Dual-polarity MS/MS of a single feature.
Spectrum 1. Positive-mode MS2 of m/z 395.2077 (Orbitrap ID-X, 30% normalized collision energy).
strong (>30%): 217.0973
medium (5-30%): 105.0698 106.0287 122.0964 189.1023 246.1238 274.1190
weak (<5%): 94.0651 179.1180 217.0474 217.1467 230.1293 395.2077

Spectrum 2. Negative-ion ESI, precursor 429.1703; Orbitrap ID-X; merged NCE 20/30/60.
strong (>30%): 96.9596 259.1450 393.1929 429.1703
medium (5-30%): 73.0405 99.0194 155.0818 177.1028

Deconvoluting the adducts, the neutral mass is 394.2004 from 395.2077 as [M+H]+; 394.2009 from 429.1703 as [M+Cl]-.
FORMULA	C22H26N4O3
FRAGMENTS	from the [M+Cl]- precursor, 393.1929 C22H25N4O3-, 259.1450 C15H19N2O2-, 155.0818 C7H11N2O2-, 99.0194 C3H3N2O2-, 73.0405 C2H5N2O-
SMILES	O=C(CNC(=O)C1CCCN(C(=O)c2ccncc2)C1)NCCc1ccccc1
